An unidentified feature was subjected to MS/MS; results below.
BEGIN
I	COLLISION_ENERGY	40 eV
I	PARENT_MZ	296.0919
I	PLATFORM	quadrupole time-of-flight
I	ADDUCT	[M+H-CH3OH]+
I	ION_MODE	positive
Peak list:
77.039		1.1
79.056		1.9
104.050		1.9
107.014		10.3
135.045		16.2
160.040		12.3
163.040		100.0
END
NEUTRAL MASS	327.1107
FORMULA	C18H17NO5
RDBE	11
GROUPS	ester, amide, methoxy, benzene ring
SMILES	COC(=O)c1c(C)cccc1NC(=O)c1ccc2c(c1)OCCO2
NAME	methyl 2-(2,3-dihydro-1,4-benzodioxine-6-amido)-6-methylbenzoate
